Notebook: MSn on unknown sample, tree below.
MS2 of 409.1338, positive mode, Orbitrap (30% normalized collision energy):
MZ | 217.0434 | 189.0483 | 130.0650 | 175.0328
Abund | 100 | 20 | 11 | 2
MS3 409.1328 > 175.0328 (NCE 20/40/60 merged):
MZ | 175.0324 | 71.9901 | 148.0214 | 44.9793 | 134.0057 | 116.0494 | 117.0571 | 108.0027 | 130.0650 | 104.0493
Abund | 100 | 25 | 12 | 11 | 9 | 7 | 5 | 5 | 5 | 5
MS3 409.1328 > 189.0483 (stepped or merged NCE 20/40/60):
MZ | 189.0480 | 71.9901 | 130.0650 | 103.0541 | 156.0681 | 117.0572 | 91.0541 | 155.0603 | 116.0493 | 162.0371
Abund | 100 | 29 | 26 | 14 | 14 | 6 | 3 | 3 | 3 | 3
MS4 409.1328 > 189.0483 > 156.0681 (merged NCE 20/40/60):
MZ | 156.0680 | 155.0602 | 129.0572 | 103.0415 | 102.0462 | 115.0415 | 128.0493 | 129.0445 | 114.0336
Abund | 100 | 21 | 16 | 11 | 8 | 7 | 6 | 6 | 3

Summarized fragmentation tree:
C21H21N4O3S+ -(C12H14N2O3)-> C9H7N2S+
C21H21N4O3S+ -(C11H12N2O3)-> C10H9N2S+ -(HS)-> C10H8N2+
adduct: [M+H]+
formula: C21H20N4O3S
smiles: CCOc1ccc(-c2noc(CSc3nccn3-c3ccccc3)n2)cc1OC
